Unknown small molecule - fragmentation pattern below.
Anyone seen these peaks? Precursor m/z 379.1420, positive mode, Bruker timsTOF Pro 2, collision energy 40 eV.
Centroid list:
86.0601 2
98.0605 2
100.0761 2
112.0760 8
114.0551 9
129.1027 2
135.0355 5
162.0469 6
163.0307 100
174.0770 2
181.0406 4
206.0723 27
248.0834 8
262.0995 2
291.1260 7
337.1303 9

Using [M+H]+, the arithmetic 379.1420 - 1.0073 gives 378.1347 Da for M.
Formula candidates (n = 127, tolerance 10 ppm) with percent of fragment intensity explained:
C18H23N2O5P +0.7 ppm, 100%
C18H15FN8O -1.5 ppm, 100%
C17H19FN4O5 +2.1 ppm, 100%
Fragment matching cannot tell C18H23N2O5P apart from C17H19FN4O5; the correct formula is C17H19FN4O5 (+2.1 ppm, RDBE 10).
Annotated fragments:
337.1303 C15H18FN4O4+, loss of ketene (C2H2O)
291.1260 C14H16FN4O2+, loss of C3H4O3
248.0834 C12H11FN3O2+, loss of C5H9NO3
206.0723 C10H9FN3O+, loss of C7H11NO4
163.0307 C8H4FN2O+, loss of C9H16N2O4
114.0551 C5H8NO2+, loss of C12H12FN3O3
112.0760 C6H10NO+, loss of C11H10FN3O4
Substructure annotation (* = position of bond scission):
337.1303 *N(CC(=O)O)CC1CN(C(=O)c2cc(F)cc3[nH]cnc23)CCO1
291.1260 *CN(*)CC1CN(C(=O)c2cc(F)cc3[nH]cnc23)CCO1
248.0834 *C1CN(C(=O)c2cc(F)cc3[nH]cnc23)CCO1
163.0307 *C(=O)c1cc(F)cc2[nH]cnc12
Match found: C17H19FN4O5 / CC(=O)N(CC(=O)O)CC1CN(C(=O)c2cc(F)cc3[nH]cnc23)CCO1
